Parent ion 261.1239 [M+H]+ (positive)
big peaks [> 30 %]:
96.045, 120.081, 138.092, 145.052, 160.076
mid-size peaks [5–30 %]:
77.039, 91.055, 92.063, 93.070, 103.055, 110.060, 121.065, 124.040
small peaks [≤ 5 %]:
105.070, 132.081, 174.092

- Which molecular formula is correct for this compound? C14H16N2O3
- What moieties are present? amide, phenol, benzene ring
- Inferred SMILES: CCc1ccc(O)c(NC(=O)Cc2cc(C)on2)c1
- MS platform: Bruker timsTOF Pro 2
- Energy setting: 40 eV
- CCS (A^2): 161.4
